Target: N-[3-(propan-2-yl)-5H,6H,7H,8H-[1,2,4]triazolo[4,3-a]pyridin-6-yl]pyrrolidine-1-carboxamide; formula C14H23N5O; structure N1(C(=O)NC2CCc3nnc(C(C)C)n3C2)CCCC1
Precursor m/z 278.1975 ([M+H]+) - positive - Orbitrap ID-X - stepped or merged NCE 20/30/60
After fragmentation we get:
55.0543:8[C4H7+] 72.0808:5[C4H10N+] 125.0949:9[C6H11N3+] 164.1186:13[C9H14N3+] 191.0931:4[C9H11N4O+] 192.1009:6[C9H12N4O+] 207.1243:100[C10H15N4O+] 278.1979:59[C14H24N5O+]
